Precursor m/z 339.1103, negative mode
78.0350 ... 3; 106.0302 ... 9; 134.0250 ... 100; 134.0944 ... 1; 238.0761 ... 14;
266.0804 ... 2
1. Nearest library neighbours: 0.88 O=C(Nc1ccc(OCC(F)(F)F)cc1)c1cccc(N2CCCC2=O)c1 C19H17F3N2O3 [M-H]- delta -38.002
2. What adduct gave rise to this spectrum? [M-H]-
3. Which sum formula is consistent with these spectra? C17H16N4O4
4. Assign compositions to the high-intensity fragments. 134.0250 C7H4NO2-; 106.0302 C6H4NO-; 78.0350 C5H4N-
5. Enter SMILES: C(=O)(Nc1ccc(OCC(=O)OC)cc1)c1ccc2c(c1)nnn2C
6. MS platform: Bruker timsTOF Pro 2
7. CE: 40 eV
8. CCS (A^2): 191.7
